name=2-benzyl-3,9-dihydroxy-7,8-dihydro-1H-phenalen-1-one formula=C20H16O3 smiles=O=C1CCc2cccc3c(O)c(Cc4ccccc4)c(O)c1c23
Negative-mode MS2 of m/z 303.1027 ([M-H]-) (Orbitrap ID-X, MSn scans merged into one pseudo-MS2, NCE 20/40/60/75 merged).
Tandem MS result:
tall (over 30%): 184.053 [C12H8O2-], 303.102 [C20H15O3-]. medium (5 to 30%): 167.050 [C12H7O-], 183.045 [C12H7O2-], 211.040 [C13H7O3-], 212.047 [C13H8O3-], 259.113 [C19H15O-], 301.086.
